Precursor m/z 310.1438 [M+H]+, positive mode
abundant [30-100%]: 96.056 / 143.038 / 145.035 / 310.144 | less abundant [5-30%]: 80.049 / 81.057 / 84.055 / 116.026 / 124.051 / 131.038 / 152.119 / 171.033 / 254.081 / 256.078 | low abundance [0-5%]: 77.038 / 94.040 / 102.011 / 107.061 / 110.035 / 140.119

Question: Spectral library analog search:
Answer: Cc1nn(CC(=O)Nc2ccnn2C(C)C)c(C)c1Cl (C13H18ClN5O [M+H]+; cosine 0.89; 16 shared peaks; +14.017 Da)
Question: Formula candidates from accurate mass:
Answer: C11H21ClFN5O2 (-0.8 ppm), C14H20ClN5O (+2.9 ppm), C12H16FN7O2 (+5.1 ppm), C9H20ClF4N5 (+7.1 ppm), C17H16FN5 (-7.9 ppm); 32 CHNOPSFCl formulas within 10 ppm
Question: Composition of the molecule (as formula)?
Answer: C14H20ClN5O
Question: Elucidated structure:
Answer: CCCCn1nccc1NC(=O)Cn1nc(C)c(Cl)c1C
Question: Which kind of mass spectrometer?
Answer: Bruker timsTOF Pro 2
Question: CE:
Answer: stepped 20/40/60 eV
Question: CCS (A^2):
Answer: 173.1
